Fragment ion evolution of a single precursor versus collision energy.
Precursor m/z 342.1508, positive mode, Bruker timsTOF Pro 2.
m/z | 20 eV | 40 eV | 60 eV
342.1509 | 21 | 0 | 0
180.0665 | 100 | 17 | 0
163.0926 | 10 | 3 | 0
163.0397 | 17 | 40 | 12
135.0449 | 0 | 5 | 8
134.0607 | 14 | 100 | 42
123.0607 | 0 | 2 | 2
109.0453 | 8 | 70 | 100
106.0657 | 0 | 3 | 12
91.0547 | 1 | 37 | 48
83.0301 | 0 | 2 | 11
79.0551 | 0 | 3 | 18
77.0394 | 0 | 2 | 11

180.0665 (C9H10NO3+) dominates at low energy and 109.0453 (C7H6F+) at high energy.
Fragmented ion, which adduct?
[M+H]+
What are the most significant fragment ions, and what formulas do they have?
180.0665 C9H10NO3+; 163.0397 C9H7O3+; 109.0453 C7H6F+; 91.0547 C7H7+
Molecular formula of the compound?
C20H20FNO3
Enter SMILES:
O=C(O)Cc1cccc(C(=O)NC2(Cc3cccc(F)c3)CCC2)c1
